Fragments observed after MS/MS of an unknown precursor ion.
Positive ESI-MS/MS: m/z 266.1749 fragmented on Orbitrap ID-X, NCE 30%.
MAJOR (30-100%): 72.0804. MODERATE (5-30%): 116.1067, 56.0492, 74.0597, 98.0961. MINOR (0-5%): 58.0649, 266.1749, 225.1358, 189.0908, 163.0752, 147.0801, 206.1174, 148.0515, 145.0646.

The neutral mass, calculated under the [M+H]+ assumption, is 266.1749 - 1.0073 = 265.1676 Da.
For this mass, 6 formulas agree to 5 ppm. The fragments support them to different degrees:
C15H23NO3 -0.6 ppm, 98%
C10H24ClN5O +2.6 ppm, 93%
C9H24N5O2P +3.3 ppm, 96%
Fragment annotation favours C15H23NO3, with a -0.6 ppm error and RDBE of 5.
The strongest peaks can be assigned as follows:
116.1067 C6H14NO+, loss of C9H10O2
98.0961 C6H12N+, loss of C9H12O3
74.0597 C3H8NO+, loss of C12H16O2
72.0804 C4H10N+, loss of C11H14O3
56.0492 C3H6N+, loss of C12H18O3
Fragmentation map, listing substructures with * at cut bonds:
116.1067 *CC(O)CNC(C)C
98.0961 *CC(*)CNC(C)C
74.0597 *CC(O)CN*
72.0804 *CNC(C)C
Spectrum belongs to oxprenolol (C15H23NO3); structure given as N(CC(O)COc1ccccc1OCC=C)C(C)C.
